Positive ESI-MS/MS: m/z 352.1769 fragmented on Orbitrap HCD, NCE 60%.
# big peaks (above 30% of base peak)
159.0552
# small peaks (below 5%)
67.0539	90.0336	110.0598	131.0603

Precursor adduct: [M+H]+. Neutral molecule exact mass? 351.1695. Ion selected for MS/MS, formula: C19H22N5O2+. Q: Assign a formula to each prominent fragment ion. 159.0552 C9H7N2O+. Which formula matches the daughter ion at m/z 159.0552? C9H7N2O+. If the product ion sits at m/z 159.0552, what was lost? C10H15N3O. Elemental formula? C19H21N5O2. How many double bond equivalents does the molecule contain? 12. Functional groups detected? amide; pyridine; piperidine; imidazole. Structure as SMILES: n1nc(C)ccc1OC1CCCN(C(=O)c2c(C)nc3ccccn23)C1.
